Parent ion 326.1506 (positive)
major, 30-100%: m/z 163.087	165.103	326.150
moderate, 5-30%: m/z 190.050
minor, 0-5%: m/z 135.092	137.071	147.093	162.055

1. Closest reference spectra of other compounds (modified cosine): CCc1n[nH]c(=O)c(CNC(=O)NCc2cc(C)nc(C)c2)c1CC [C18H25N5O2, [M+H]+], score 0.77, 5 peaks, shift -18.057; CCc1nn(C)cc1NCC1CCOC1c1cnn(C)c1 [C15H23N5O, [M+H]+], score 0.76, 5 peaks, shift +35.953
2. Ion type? [M+H]+
3. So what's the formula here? C18H19N3O3
4. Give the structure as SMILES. CCn1cc(C(=O)N2Cc3ccc(C(=O)O)cc3C2)c(C2CC2)n1
5. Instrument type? Bruker timsTOF Pro 2
6. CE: 20 eV
7. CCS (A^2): 182.0
